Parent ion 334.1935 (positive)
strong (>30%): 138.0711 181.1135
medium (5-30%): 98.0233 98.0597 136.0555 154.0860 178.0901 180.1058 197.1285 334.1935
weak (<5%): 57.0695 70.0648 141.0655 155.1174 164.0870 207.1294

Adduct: [M+H]+
Candidate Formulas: C10H26ClF2N7O (+2.0 ppm), C16H29FNO3P (-2.1 ppm), C18H24FN3O2 (+2.9 ppm); 16 CHNOPSFCl formulas within 5 ppm
Formula: C18H24FN3O2
Smiles: C1(N2CCN(c3ccc(F)cc3)CC2)CC(=O)N(CC(C)C)C1=O
Instrument: Orbitrap ID-X
Collision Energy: NCE 45%
